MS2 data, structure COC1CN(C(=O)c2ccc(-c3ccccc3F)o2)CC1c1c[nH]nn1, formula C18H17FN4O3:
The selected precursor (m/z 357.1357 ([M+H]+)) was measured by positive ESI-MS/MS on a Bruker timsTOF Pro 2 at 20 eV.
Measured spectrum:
189.035 100
357.137 70
195.088 34
112.076 15
297.104 10
80.050 5
329.131 4
92.050 4
135.056 3
254.099 3
230.061 3
133.045 2
123.025 2
96.056 2
312.104 2
284.110 2
CCS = 185.1
